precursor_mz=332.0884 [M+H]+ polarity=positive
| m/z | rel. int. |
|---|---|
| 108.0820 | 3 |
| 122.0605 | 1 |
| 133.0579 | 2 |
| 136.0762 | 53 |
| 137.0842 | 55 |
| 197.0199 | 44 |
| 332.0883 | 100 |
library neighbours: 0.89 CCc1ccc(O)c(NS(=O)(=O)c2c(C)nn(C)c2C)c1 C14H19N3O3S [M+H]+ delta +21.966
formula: C13H15F2N3O3S
name: 1-(2,2-difluoroethyl)-N-(5-ethyl-2-hydroxyphenyl)-1H-pyrazole-4-sulfonamide
smiles: c1c(CC)ccc(O)c1NS(=O)(=O)c1cnn(CC(F)F)c1
instrument: Bruker timsTOF Pro 2
collision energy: 20 eV
ccs: 173.5
